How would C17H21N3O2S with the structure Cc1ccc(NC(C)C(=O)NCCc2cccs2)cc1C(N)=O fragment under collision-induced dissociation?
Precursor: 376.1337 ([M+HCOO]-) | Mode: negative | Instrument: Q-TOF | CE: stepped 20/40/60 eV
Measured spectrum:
149.0720 6 C8H9N2O-
175.0876 19 C10H11N2O-
202.0980 7 C11H12N3O-
203.0816 4 C11H11N2O2-
220.1096 97 C11H14N3O2-
330.1295 100 C17H20N3O2S-
CCS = 183.8
